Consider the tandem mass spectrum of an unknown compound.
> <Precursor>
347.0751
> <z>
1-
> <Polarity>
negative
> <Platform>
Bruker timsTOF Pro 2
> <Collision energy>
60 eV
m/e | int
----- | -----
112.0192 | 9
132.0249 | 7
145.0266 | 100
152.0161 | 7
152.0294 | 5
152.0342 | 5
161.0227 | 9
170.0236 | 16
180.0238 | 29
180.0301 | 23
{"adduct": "[M-H]-", "formula": "C16H11F3N4O2", "smiles": "O=C(NCc1nc(-c2ccccn2)no1)c1cccc(C(F)(F)F)c1", "name": "N-{[3-(pyridin-2-yl)-1,2,4-oxadiazol-5-yl]methyl}-3-(trifluoromethyl)benzamide"}
